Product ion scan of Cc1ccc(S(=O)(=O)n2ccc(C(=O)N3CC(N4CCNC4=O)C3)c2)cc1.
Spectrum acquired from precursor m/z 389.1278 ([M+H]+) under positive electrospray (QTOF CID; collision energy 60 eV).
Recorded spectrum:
65.039   3 [C5H5+]
70.029   3 [C3H4NO+]
80.050   6 [C5H6N+]
82.066   8 [C5H8N+]
91.055   100 [C7H7+]
99.056   22 [C4H7N2O+]
113.071   6 [C5H9N2O+]
125.072   18 [C6H9N2O+]
143.083   8
155.017   3 [C7H7O2S+]
Collision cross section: 194.5
